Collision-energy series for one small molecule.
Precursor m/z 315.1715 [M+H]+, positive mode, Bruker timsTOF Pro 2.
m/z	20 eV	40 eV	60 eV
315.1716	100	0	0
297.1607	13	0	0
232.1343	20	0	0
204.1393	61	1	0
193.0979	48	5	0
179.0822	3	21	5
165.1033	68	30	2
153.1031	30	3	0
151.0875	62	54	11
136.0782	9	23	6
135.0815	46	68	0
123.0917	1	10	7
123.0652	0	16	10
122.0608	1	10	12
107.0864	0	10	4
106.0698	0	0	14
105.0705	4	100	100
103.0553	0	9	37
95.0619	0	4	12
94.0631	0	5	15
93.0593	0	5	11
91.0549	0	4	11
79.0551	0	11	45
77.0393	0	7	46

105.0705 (C8H9+) becomes the base peak at high energy, while 315.1716 (C18H23N2O3+) holds that role at low energy.
- Assign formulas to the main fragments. 297.1607 C18H21N2O2+, 232.1343 C14H18NO2+, 204.1393 C13H18NO+, 193.0979 C10H13N2O2+, 179.0822 C9H11N2O2+, 165.1033 C9H13N2O+, 153.1031 C8H13N2O+, 151.0875 C8H11N2O+
- What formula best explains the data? C18H22N2O3
- Give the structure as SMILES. Cc1ccc(OCC(=O)N2CCCC2c2cc(C)on2)c(C)c1
